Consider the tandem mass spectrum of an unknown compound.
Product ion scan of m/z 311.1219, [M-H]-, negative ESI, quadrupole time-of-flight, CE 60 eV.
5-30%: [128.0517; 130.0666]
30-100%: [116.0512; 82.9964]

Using [M-H]-, the arithmetic 311.1219 + 1.0073 gives 312.1292 Da for M.
Got 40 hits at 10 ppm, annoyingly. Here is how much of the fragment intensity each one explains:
C8H18F2N8OS -0.2 ppm, 100%
C18H20N2OS -1.5 ppm, 100%
C15H18F2N2O3 +2.0 ppm, 100%
C11H17FN8S +3.5 ppm, 100%
C8H15F3N8O2 +7.0 ppm, 100%
No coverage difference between C18H20N2OS and C15H18F2N2O3 was observed; formula = C18H20N2OS (-1.5 ppm, RDBE 10).
Can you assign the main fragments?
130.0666 C9H8N-, loss of C9H11NOS
128.0517 C9H6N-, loss of C9H13NOS
116.0512 C8H6N-, loss of C10H13NOS
82.9964 C4H3S-, loss of C14H16N2O
Here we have 2-(1H-indol-3-yl)-N-[2-methyl-1-(thiophen-2-yl)propyl]acetamide, C18H20N2OS, whose SMILES is CC(C)C(NC(=O)Cc1c[nH]c2ccccc12)c1cccs1.
